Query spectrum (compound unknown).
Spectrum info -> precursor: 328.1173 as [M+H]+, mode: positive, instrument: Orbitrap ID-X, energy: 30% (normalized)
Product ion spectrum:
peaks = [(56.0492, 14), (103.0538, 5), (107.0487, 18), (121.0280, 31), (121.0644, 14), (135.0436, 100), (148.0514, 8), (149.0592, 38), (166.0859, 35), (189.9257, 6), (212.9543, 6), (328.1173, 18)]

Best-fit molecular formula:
C18H17NO5
Give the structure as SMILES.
O=C(NCC1COc2ccccc2O1)C1COc2ccccc2O1
Title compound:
N-(2,3-dihydro-1,4-benzodioxin-2-ylmethyl)-2,3-dihydro-1,4-benzodioxine-2-carboxamide
